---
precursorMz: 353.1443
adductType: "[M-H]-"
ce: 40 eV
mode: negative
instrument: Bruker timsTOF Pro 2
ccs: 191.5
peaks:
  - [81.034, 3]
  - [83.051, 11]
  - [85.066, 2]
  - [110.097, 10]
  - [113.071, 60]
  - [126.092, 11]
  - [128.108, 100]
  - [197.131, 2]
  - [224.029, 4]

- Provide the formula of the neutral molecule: C18H24ClFN2O2
- Rings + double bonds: 7
- Putative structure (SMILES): CN(CC1(O)CCCC1)C(=O)NC1CC(c2ccc(F)c(Cl)c2)C1
